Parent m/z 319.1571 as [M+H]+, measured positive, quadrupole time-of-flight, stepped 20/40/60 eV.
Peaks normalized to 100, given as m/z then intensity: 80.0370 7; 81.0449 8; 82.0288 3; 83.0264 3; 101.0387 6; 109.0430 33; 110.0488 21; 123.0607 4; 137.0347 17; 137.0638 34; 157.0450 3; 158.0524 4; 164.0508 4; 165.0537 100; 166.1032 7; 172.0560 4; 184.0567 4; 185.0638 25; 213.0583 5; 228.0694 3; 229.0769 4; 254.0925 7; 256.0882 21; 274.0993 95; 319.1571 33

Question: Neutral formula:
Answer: C16H19FN4O2
Question: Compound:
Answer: N-({4-[(dimethylamino)methyl]-3-fluorophenyl}methyl)-6-methoxypyridazine-3-carboxamide
Question: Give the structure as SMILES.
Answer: COc1ccc(C(=O)NCc2ccc(CN(C)C)c(F)c2)nn1
